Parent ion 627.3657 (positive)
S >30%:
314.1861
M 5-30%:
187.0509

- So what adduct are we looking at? [2M+H]+
- what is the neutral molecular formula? C18H23N3O2
- What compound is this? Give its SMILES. CC(C)C1CCN(C(=O)c2cccc(-n3cc[nH]c3=O)c2)CC1
- What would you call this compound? 1-{3-[4-(propan-2-yl)piperidine-1-carbonyl]phenyl}-2,3-dihydro-1H-imidazol-2-one
- MS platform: Bruker timsTOF Pro 2
- Collision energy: 40 eV
- CCS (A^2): 259.9
